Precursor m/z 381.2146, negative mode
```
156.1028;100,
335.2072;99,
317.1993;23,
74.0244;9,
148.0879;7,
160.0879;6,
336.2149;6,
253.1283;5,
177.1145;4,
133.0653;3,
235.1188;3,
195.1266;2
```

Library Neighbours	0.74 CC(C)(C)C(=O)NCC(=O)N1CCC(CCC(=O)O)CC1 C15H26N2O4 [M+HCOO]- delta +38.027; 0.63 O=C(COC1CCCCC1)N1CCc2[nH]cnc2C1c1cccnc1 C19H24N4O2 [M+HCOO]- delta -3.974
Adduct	[M+HCOO]-
Candidate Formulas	C17H28N4O3 (+0.8 ppm), C14H29FN4O4 (-2.6 ppm), C10H25FN10O2 (+5.4 ppm), C17H31ClF2N2 (+6.0 ppm), C17H28F4N2 (-7.3 ppm); 18 CHNOPSFCl formulas within 10 ppm
Formula	C17H28N4O3
Neutral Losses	CH2O2 (formic acid from the adduct) to 335.2072
Smiles	Cn1cnnc1C1CC(O)C(CNC(=O)COCC2CCCC2)C1
Instrument	Bruker timsTOF Pro 2
Collision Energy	40 eV
Ccs	193.0
